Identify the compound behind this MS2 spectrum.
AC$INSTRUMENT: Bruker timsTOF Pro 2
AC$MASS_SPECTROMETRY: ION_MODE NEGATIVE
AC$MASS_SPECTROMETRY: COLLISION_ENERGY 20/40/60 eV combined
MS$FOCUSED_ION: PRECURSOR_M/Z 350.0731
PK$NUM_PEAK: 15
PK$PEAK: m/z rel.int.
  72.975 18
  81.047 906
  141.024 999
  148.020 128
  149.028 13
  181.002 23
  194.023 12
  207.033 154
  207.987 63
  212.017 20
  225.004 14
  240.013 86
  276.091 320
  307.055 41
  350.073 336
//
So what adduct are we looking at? [M-H]-
Mass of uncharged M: 351.0801
State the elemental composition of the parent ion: C14H13FN5O3S-
Note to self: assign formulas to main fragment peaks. 240.013 C10H7FNO3S-, 207.987 C9H3FNO2S-, 141.024 C4H5N4S-
Determine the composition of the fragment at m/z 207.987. C9H3FNO2S-
Neutral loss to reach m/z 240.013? C4H6N4
Proposed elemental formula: C14H14FN5O3S
Rings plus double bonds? 10
What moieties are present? ester, amide, methoxy, thioether, benzene ring, aryl fluoride
SMILES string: COC(=O)c1cc(NC(=O)CSc2nnnn2C2CC2)ccc1F
